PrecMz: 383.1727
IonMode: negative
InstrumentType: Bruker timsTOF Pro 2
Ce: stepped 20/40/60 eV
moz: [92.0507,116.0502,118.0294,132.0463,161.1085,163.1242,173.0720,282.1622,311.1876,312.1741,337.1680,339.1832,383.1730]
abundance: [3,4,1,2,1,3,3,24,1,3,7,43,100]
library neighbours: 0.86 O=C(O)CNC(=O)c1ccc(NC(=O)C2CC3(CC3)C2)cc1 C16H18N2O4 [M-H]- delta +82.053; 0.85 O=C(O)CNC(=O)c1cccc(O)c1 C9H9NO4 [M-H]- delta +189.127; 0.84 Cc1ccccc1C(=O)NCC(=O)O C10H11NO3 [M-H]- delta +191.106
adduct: [M-H]-
candidate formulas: C20H24N4O4 (+0.6 ppm), C17H25FN4O5 (-2.4 ppm), C23H23F3N2 (-3.5 ppm); 83 CHNOPSFCl formulas within 10 ppm
formula: C20H24N4O4
precursor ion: C20H23N4O4-
fragments: 339.1832 C19H23N4O2-, 337.1680 C19H21N4O2-, 282.1622 C17H20N3O-
smiles: Cn1cc(C(=O)Nc2ccc(C(=O)NCC(=O)O)cc2)c(C2CCCCC2)n1
